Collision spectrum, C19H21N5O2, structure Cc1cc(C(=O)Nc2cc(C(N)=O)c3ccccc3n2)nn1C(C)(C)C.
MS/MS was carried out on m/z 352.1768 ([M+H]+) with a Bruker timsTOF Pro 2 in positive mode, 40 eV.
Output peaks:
Mid (5-30%) at m/z 128.0503 [C9H6N+],171.0561 [C10H7N2O+],189.0773,278.1045 [C15H12N5O+],296.1151 [C15H14N5O2+].
High (above 30% of base peak) at m/z 109.0403 [C5H5N2O+],188.0828 [C10H10N3O+].
CCS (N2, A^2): 191.3
